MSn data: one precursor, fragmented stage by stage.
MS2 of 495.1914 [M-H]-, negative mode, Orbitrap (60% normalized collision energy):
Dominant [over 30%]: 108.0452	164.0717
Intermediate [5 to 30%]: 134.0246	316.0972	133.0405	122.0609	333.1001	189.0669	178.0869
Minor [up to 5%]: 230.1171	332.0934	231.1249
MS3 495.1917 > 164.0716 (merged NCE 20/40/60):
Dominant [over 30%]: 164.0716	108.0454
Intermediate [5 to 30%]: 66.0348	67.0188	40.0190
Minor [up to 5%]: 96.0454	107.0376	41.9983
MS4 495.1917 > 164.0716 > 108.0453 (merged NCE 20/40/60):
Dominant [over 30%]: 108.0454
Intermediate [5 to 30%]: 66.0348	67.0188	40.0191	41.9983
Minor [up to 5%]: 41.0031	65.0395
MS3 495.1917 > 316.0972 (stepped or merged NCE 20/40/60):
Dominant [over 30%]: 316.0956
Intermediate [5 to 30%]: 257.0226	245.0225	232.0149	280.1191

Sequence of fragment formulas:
C25H28ClN6O3- -(C16H18ClN5O)-> C9H10NO2- -(C3H4O)-> C6H6NO-
C25H28ClN6O3- -(C10H13NO2)-> C15H15ClN5O-
1. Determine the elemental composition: C25H29ClN6O3
2. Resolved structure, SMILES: CCC(=O)Nc1cccc(Oc2nc(Nc3ccc(N4CCN(C)CC4)cc3OC)ncc2Cl)c1
